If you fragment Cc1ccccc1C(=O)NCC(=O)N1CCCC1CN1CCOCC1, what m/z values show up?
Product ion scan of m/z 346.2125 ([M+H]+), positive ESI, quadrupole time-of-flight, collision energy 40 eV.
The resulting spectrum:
S (above 30% of base peak): [119.049, 259.145]
M (5-30%): [84.081, 91.054, 112.076, 140.095]
W (below 5%): [171.150, 176.071, 211.145]
